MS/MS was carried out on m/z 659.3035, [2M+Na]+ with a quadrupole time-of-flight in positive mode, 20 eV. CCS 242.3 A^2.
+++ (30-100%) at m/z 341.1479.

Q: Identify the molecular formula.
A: C17H22N2O4
